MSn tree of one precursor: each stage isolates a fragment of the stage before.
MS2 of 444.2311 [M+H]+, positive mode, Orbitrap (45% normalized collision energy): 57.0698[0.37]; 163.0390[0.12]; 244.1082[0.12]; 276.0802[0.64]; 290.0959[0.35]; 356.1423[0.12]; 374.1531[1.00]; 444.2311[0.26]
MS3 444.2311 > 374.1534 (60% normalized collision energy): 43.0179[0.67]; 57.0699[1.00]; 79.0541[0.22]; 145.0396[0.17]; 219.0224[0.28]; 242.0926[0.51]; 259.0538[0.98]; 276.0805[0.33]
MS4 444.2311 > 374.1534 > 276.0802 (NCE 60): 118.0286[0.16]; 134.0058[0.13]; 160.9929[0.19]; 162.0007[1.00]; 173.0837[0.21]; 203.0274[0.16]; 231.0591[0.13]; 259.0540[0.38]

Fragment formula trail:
C24H34N3O3S+ -(C5H10)-> C19H24N3O3S+ -(C6H10O)-> C13H14N3O2S+
- Which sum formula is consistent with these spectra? C24H33N3O3S
- Tentative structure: CCCCCn1c(SCC(=O)C(C)(C)C)nc2cc(C(=O)N3CCCC3)ccc2c1=O
